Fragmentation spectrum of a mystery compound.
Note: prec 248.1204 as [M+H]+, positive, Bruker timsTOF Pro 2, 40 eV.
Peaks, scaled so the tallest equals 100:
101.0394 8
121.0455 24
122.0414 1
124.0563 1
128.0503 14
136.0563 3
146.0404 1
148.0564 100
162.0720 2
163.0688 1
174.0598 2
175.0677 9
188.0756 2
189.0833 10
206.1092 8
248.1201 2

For [M+H]+ the neutral molecule weighs 248.1204 - 1.0073 = 247.1131.
A 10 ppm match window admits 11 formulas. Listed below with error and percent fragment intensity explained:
C15H18ClN +1.4 ppm, 12%
C11H19FNO2P -2.5 ppm, 5%
C13H14FN3O +4.2 ppm, 94%
C13H17N3S -4.8 ppm, 12%
C16H13N3 +8.8 ppm, 12%
C13H14FN3O explains m/z 148.0564 as C9H7FN+, a fragment for which C16H13N3 has no subformula.
Final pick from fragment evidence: C13H14FN3O, at +4.2 ppm, RDBE 8.
Breaking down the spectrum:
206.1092 C11H13FN3+, loss of ketene (C2H2O)
189.0833 C11H10FN2+, loss of C2H5NO
175.0677 C10H8FN2+, loss of C3H7NO
148.0564 C9H7FN+, loss of C4H8N2O
Here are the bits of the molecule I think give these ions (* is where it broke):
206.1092 *NCc1cc(F)ccc1-n1ccnc1C
189.0833 *Cc1cc(F)ccc1-n1ccnc1C
175.0677 *c1cc(F)ccc1-n1ccnc1C
Hence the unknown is CC(=O)NCc1cc(F)ccc1-n1ccnc1C, corresponding to C13H14FN3O.
